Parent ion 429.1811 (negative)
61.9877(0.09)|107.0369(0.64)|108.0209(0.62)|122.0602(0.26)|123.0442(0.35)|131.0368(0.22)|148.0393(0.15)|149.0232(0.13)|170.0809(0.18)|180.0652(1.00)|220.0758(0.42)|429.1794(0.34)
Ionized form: [M-H]-. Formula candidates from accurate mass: C22H30F3O3P (-0.2 ppm), C23H30ClF3O2 (-0.6 ppm), C12H28F5N6O3P (+0.7 ppm), C26H26N2O4 (-2.0 ppm), C19H23F5N6 (-4.8 ppm); 74 CHNOPSFCl formulas within 5 ppm. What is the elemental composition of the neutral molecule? C26H26N2O4. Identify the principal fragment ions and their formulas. 220.0758 C15H10NO-; 180.0652 C9H10NO3-; 123.0442 C7H7O2-; 122.0602 C7H8NO-; 108.0209 C6H4O2-. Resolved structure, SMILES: COc1ccc(C(CNC(=O)COc2ccccc2OC)c2c[nH]c3ccccc23)cc1. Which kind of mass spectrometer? Orbitrap ID-X. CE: NCE 20/30/60 merged.
